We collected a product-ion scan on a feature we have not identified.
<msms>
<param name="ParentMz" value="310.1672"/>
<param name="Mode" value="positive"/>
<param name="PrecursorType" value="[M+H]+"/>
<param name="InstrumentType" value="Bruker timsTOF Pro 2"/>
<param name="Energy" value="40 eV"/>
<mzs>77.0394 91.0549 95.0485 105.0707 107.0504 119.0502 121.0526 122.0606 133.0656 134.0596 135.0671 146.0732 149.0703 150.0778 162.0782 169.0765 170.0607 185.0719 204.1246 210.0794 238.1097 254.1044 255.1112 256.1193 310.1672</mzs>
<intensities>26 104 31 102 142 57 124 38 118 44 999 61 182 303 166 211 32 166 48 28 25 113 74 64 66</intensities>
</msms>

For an [M+H]+ ion, the uncharged species has mass 310.1672 - 1.0073 = 309.1599 Da.
Mass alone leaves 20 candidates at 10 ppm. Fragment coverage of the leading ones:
C15H24N3O2P -2.2 ppm, 85%
C16H24ClN3O -2.8 ppm, 87%
C17H19N5O +3.1 ppm, 100%
C16H23NO5 +7.4 ppm, 87%
m/z 210.0794 cannot arise from C16H23NO5, but from C17H19N5O it is readily C11H8N5+.
The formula C17H19N5O best accounts for the observed fragments, at +3.1 ppm and RDBE 11.
Major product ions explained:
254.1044 C13H12N5O+, loss of C4H8
162.0782 C7H8N5+, loss of C10H12O
150.0778 C6H8N5+, loss of C11H12O
135.0671 C6H7N4+, loss of C11H13NO
133.0656 C9H9O+, loss of C8H11N5
121.0526 C5H5N4+, loss of C12H15NO
107.0504 C7H7O+, loss of C10H13N5
Substructure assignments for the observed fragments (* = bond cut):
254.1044 *Oc1ccccc1CNc1ccc2nc(C)nn2n1
162.0782 *CNc1ccc2nc(C)nn2n1
150.0778 *Nc1ccc2nc(C)nn2n1
135.0671 *c1ccc2nc(C)nn2n1
Confirmed: Cc1nc2ccc(NCc3ccccc3OCC3CC3)nn2n1 (C17H19N5O).
